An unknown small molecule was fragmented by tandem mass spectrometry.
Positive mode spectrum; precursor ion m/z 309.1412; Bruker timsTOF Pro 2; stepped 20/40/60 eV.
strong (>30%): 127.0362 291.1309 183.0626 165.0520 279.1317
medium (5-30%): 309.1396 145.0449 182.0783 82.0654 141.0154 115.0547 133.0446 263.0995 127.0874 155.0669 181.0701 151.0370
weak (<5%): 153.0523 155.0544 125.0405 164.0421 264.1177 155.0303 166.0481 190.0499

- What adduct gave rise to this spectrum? [M+H]+
- What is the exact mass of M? 308.1336
- Elemental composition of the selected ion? C16H19F2N2O2+
- Formula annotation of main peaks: 291.1309 C16H17F2N2O+, 279.1317 C15H17F2N2O+, 183.0626 C10H9F2O+, 165.0520 C10H7F2+, 127.0362 C7H5F2+
- m/z 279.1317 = C15H17F2N2O+
- Loss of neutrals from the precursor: H2O (water) to 291.1309; CH2O (formaldehyde) to 279.1317
- Deduce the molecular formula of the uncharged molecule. C16H18F2N2O2
- how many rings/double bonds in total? 8
- Annotated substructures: amide, nitrile, benzene ring, aryl fluoride
- Predicted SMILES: CCC(C)(C#N)C(=O)NC1CCOC1c1ccc(F)c(F)c1
